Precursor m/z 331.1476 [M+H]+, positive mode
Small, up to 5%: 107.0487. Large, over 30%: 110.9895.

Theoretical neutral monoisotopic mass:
330.1402
Candidate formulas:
C9H24FN6O2PS (0.0 ppm), C12H21F3N2O5 (+0.2 ppm), C18H22N2O2S (+0.4 ppm), C13H25F2O5P (-1.3 ppm), C12H28Cl2N4S (-2.6 ppm); 28 CHNOPSFCl formulas within 5 ppm
Identify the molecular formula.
C18H22N2O2S
Seeing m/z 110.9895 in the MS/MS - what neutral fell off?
C13H20N2O
Functional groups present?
amide, tertiary amine, benzene ring, morpholine, thiophene
Resolved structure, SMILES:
CC1CN(Cc2ccc(NC(=O)c3cccs3)cc2)CC(C)O1
Compound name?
N-{4-[(2,6-dimethylmorpholin-4-yl)methyl]phenyl}thiophene-2-carboxamide
Instrument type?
Orbitrap ID-X
Which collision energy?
NCE 60
